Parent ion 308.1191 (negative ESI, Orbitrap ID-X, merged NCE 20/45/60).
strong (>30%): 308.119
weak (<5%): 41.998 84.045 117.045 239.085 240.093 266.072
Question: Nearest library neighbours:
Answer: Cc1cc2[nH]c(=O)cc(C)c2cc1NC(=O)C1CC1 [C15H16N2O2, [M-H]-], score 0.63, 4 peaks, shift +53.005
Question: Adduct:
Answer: [M-H]-
Question: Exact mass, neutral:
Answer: 309.1277
Question: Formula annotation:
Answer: C18H16FN3O
Question: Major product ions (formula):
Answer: 240.093 C14H11FN3-, 84.045 C4H6NO-
Question: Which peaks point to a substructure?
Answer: 41.998 = cyanate
Question: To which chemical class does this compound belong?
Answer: Azoles / Imidazoles
Question: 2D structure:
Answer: Cc1ccn2c(NC(=O)C3CC3)c(-c3ccc(F)cc3)nc2c1
